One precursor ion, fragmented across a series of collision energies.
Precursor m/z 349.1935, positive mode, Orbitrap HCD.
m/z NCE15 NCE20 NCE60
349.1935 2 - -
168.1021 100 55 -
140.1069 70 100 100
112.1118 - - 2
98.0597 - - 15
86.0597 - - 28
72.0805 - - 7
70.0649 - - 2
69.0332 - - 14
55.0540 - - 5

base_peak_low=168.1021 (C9H14NO2+); base_peak_high=140.1069 (C8H14NO+)
{"adduct": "[M+H]+", "fragments": "168.1021 C9H14NO2+; 140.1069 C8H14NO+; 98.0597 C5H8NO+; 86.0597 C4H8NO+; 69.0332 C4H5O+", "formula": "C19H25FN2O3", "smiles": "CC(C)C(C(=O)N1CCOC(c2cccc(F)c2)C1)N1CCCC1=O"}
